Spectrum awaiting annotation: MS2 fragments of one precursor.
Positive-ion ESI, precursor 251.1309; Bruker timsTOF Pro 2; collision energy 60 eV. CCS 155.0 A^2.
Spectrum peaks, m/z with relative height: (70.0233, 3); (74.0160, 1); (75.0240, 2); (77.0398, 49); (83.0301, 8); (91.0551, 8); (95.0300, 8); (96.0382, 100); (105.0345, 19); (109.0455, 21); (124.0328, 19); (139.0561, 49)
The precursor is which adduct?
[M+H]+
Empirical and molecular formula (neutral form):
C12H15FN4O
Compound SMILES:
COc1ccc(CNc2nc(C)nn2C)cc1F
